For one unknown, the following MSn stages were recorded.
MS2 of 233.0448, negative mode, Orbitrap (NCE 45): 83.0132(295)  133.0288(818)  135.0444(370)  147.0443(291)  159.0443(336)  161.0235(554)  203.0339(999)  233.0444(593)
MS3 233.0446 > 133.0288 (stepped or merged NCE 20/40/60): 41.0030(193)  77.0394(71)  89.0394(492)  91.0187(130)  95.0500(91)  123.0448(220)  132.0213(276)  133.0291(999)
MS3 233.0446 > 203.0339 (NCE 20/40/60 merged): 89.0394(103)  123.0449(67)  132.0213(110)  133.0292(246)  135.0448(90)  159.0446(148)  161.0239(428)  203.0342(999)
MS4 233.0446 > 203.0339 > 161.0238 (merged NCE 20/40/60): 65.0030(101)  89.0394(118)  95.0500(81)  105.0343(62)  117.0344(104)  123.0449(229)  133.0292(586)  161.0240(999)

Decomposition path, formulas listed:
C12H9O5- -(C4H4O3)-> C8H5O2-
C12H9O5- -(CH2O)-> C11H7O4- -(C2H2O)-> C9H5O3-
ADDUCT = [M-H]-
FORMULA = C12H10O5
CLASS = Hydroxycoumarins
NAME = Armillarisin A
SMILES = CC(=O)c1cc2c(CO)cc(O)cc2oc1=O
